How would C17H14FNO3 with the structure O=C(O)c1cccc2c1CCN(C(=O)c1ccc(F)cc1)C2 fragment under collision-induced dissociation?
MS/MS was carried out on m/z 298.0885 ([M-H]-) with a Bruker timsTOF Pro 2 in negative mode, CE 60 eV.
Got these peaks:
SHORT (≤ 5 %): [119.048 / 120.027 [C7H3FN-] / 130.062 / 154.065 / 190.069 / 225.073 [C15H10FO-] / 250.065]
MEDIUM (5–30 %): [100.020 / 103.056 [C8H7-] / 115.055 [C9H7-] / 120.023 / 128.048 / 130.042 [C9H6O-] / 130.066 [C9H8N-] / 131.049 [C9H7O-] / 158.060 [C10H8NO-] / 209.080 / 237.074 [C16H10FO-]]
TALL (> 30 %): [95.031 [C6H4F-] / 133.066 [C9H9O-]]
